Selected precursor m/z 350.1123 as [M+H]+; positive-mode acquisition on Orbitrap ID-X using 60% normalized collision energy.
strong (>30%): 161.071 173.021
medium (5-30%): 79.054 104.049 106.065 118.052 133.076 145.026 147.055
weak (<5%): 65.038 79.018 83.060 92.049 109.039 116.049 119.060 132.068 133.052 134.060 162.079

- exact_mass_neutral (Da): 349.1038
- Deduce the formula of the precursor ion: C17H15F3N3O2+
- Interpreted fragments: 173.021 C8H4F3O+, 161.071 C9H9N2O+, 147.055 C8H7N2O+, 145.026 C7H4F3+, 133.076 C8H9N2+, 106.065 C7H8N+, 104.049 C7H6N+, 79.054 C6H7+
- Calculated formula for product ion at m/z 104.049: C7H6N+
- Going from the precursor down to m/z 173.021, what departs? C9H11N3O
- Top-ranked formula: C17H14F3N3O2
- DBE: 11
- Which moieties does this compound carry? amide, benzene ring, furan, pyrazole, trifluoromethyl
- Identify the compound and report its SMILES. Cn1nccc1-c1ccc(CNC(=O)c2ccccc2C(F)(F)F)o1
